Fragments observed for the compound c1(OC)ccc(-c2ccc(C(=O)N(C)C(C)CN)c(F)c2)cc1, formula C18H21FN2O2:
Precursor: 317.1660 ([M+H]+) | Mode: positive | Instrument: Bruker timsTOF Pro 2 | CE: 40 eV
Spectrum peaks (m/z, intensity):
| 170.053 | 22 |
| 186.048 | 68 |
| 201.072 | 111 |
| 214.043 | 33 |
| 229.067 | 1000 |
| 286.123 | 27 |
Collision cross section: 182.5
